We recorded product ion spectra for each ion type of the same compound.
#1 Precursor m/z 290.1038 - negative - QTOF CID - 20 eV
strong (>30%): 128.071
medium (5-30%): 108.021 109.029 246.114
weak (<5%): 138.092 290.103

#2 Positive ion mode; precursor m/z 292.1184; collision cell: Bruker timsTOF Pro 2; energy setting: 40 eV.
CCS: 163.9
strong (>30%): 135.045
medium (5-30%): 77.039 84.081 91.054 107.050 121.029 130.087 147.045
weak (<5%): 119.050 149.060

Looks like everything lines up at 291.1111 from 290.1038 as [M-H]-; 291.1111 from 292.1184 as [M+H]+ neutral.
Formula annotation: C15H17NO5. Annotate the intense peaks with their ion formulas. from the [M+H]+ precursor, 147.045 C9H7O2+; 135.045 C8H7O2+; 130.087 C6H12NO2+; 107.050 C7H7O+; 77.039 C6H5+. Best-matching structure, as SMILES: O=C(O)CN(CC1CC1)C(=O)C1COc2ccccc2O1.
